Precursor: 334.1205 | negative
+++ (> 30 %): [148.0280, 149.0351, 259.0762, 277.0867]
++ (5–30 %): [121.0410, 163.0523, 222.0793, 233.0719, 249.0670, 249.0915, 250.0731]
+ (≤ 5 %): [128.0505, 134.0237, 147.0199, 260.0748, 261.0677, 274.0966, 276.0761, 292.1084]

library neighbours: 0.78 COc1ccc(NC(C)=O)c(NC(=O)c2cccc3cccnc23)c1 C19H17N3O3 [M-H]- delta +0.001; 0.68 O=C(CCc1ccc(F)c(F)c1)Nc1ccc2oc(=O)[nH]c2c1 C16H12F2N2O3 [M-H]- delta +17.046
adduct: [M-H]-
neutral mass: 335.1270
formula: C19H17N3O3
neutral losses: C2H2O (ketene) to 292.1084
smiles: N(C(C)=O)c1ccc(OC)cc1NC(=O)c1nccc2ccccc12
instrument: Bruker timsTOF Pro 2
collision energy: 40 eV
ccs: 184.1
